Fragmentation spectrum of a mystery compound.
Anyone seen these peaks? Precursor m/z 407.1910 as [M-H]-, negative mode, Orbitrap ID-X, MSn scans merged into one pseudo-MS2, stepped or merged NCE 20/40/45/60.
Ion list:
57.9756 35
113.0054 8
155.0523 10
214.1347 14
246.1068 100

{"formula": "C23H28N4OS", "smiles": "CCCn1c(CCc2ccccc2)nnc1SCC(=O)Nc1c(C)cccc1C"}
